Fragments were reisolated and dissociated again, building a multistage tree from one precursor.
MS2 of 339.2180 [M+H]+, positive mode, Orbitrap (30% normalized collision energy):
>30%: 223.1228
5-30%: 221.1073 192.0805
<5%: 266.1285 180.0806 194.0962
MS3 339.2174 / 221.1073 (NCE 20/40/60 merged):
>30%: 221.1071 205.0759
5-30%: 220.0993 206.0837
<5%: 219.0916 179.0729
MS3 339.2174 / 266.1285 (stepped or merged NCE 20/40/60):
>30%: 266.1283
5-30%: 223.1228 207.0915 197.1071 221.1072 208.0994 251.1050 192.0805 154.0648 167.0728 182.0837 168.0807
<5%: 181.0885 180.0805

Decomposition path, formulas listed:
C20H27N4O+, minus C5H14N2O gives C15H13N2+
C20H27N4O+, minus C4H11N gives C16H16N3O+
Question: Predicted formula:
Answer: C20H26N4O
Question: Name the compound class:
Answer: Quinolines and derivatives / Indoloquinolines
Question: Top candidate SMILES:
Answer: CCN(CC)C(=O)NC1C=C2c3cccc4[nH]cc(c34)CC2N(C)C1
Question: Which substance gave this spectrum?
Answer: Lisuride
